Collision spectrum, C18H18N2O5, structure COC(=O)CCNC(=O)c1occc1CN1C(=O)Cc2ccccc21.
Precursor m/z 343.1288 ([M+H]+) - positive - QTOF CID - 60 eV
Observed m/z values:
MZ|int
109.029|100
212.071|69
136.040|38
91.055|33
194.061|24
118.066|22
184.077|21
156.081|14
Ion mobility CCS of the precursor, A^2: 179.1
